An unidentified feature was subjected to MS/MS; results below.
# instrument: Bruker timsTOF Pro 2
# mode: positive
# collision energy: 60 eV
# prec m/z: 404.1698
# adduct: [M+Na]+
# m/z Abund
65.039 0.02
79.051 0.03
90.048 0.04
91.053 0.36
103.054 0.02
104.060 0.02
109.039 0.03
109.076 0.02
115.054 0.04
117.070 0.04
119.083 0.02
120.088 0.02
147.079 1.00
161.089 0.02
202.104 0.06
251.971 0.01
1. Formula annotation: C20H23N5O3
2. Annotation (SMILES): CCCc1ccc(C(=O)N2CCOCC2c2noc(-c3cnn(C)c3)n2)cc1
